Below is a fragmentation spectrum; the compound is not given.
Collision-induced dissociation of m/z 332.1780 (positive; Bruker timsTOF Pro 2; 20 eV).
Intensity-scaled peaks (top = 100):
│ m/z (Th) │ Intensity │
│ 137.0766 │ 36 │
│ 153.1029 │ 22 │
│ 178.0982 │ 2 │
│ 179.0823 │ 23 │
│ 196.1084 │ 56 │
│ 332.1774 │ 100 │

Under [M+H]+, neutral M equals 332.1780 - 1.0073 = 331.1707 Da.
36 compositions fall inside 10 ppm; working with C18H22FN3O2 (+3.4 ppm; RDBE 9).
Observed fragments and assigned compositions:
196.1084 C9H14N3O2+, loss of C9H9F
179.0823 C9H11N2O2+, loss of C9H12FN
137.0766 C9H10F+, loss of C9H13N3O2
This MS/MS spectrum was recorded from Cc1cc(F)ccc1C(C)NC(=O)C1CCOC1c1nccn1C, which has the formula C18H22FN3O2.
